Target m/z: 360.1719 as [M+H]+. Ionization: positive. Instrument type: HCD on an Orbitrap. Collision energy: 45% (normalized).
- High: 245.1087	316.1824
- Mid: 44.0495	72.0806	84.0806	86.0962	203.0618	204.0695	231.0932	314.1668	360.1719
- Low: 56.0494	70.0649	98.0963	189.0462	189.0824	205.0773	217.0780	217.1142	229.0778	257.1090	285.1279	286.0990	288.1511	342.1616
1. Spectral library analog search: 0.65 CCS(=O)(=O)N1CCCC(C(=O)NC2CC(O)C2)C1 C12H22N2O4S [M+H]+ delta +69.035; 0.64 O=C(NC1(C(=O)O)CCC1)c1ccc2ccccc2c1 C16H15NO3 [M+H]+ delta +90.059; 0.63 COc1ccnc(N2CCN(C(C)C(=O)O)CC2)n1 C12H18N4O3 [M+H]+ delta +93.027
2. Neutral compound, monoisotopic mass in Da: 359.1645
3. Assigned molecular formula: C19H22FN3O3
4. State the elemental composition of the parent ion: C19H23FN3O3+
5. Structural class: Organoheterocyclic compounds > Quinolines and derivatives > Quinoline carboxylic acids
6. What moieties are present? carboxylic acid; tertiary amine; aniline nitrogen; benzene ring; pyridine; piperazine; aryl fluoride
7. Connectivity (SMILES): c1c(C(=O)O)c(=O)c2cc(F)c(N3CCN(CC)CC3)cc2n1C1CC1
8. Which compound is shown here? Enrofloxacin
